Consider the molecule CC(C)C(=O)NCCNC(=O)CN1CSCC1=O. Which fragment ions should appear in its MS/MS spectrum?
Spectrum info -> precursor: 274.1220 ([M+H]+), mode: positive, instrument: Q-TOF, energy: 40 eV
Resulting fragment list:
Faint [≤ 5 %]:
90.0186
Moderate [5–30 %]:
112.0879 [C5H10N3+] 186.0702 [C7H12N3OS+]
Intense [> 30 %]:
88.0221 [C3H6NS+] 113.0717 [C5H9N2O+] 114.0922 [C6H12NO+] 116.0173 [C4H6NOS+] 187.0540 [C7H11N2O2S+]
Collision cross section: 161.1
